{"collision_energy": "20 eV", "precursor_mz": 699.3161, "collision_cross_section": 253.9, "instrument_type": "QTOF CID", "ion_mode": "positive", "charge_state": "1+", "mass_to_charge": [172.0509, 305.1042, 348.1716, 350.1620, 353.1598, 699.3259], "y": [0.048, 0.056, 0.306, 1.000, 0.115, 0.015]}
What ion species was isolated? [2M+H]+
Molecular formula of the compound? C19H19N5O2
Structure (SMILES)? CCNC(=O)c1ccc(NC(=O)c2ccccc2-n2ccnn2)c(C)c1
